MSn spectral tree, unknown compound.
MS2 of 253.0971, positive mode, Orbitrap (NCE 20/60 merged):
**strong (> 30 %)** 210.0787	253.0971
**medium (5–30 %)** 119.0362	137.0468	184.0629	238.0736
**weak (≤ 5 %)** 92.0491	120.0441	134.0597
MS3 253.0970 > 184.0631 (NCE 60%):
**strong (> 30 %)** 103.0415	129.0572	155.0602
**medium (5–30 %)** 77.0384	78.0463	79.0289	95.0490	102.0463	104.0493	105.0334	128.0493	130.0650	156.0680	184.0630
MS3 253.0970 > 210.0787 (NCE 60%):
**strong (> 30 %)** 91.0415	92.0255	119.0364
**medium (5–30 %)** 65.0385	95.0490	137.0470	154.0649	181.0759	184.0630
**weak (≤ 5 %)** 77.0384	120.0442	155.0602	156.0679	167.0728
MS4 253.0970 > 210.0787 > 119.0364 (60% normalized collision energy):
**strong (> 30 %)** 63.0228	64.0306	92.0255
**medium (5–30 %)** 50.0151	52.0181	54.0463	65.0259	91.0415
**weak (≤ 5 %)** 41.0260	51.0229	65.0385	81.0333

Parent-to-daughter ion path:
C15H13N2O2+ -(C2H3O)-> C13H10N2O+
{"adduct": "[M+H]+", "formula": "C15H12N2O2", "smiles": "COc1cccc(-c2nc(=O)c3ccccc3[nH]2)c1"}
